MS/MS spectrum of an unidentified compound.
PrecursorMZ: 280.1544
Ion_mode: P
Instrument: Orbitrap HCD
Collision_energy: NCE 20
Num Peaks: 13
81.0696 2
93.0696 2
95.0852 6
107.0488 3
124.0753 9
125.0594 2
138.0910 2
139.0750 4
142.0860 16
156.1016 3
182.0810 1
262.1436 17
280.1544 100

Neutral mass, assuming [M+H]+: 280.1544 - 1.0073 = 279.1471 Da.
8 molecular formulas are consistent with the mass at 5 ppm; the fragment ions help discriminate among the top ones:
C15H21NO4 +0.2 ppm, 100%
C8H21N7O2S -2.2 ppm, 95%
C9H22N5O3P +3.9 ppm, 68%
Best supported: C15H21NO4, mass error +0.2 ppm, RDBE 6.
Assigned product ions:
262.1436 C15H20NO3+, loss of water (H2O)
142.0860 C7H12NO2+, loss of C8H10O2
139.0750 C8H11O2+, loss of C7H11NO2
124.0753 C7H10NO+, loss of C8H12O3
107.0488 C7H7O+, loss of C8H15NO3
95.0852 C7H11+, loss of C8H11NO4
Record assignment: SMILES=O=C(NC1CC=CCC1C(=O)O)C1CCC2CC1CO2; formula=C15H21NO4
